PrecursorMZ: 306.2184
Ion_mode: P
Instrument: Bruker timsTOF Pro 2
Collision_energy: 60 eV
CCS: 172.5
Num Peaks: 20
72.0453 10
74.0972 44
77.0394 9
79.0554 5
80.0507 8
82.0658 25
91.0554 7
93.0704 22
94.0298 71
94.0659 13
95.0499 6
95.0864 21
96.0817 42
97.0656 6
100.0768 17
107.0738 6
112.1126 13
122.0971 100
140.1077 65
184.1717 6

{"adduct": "[M+H]+", "formula": "C17H27N3O2", "smiles": "N(CC)(CC)C(=O)CCC1CCN(C(=O)c2ccc[nH]2)CC1"}
